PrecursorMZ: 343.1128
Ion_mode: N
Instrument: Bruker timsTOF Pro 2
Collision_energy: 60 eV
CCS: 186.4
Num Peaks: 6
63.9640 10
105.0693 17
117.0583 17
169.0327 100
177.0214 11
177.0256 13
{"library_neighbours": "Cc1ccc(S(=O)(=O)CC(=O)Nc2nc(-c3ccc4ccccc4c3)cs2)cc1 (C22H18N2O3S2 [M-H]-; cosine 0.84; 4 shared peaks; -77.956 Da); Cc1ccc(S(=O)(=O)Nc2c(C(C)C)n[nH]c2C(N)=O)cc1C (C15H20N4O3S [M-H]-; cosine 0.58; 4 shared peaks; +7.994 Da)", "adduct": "[M-H]-", "candidate_formulas": "C18H20N2O3S (+1.8 ppm), C13H27Cl2N2O2P (+3.9 ppm), C11H25N2O6PS (+8.7 ppm), C15H22Cl2N4O (+8.7 ppm); 80 CHNOPSFCl formulas within 10 ppm", "formula": "C18H20N2O3S", "name": "3,4-dimethyl-N-(2-oxo-1-phenylpyrrolidin-3-yl)benzene-1-sulfonamide", "smiles": "Cc1ccc(S(=O)(=O)NC2CCN(c3ccccc3)C2=O)cc1C"}
